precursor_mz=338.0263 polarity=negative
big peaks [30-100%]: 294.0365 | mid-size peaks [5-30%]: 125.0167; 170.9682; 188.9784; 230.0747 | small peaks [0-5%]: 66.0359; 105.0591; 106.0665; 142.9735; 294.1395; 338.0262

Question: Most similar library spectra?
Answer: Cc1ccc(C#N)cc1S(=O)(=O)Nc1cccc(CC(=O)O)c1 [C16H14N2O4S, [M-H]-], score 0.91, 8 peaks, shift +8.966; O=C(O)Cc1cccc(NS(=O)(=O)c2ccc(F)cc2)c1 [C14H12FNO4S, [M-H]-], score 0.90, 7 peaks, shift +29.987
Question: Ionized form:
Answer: [M-H]-
Question: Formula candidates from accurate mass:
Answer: C7H16Cl2FN5O3S (+0.2 ppm), C8H14ClN7O2S2 (-0.9 ppm), C15H14ClNO4S (+1.1 ppm), C14H3F2N7O2 (+5.7 ppm); 106 CHNOPSFCl formulas within 10 ppm
Question: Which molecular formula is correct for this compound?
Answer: C15H14ClNO4S
Question: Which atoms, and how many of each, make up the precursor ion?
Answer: C15H13ClNO4S-
Question: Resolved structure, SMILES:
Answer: Cc1cc(Cl)ccc1S(=O)(=O)Nc1cccc(CC(=O)O)c1
Question: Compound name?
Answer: 2-[3-(4-chloro-2-methylbenzenesulfonamido)phenyl]acetic acid
Question: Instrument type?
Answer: Bruker timsTOF Pro 2
Question: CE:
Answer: 20/40/60 eV combined
Question: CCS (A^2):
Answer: 173.6
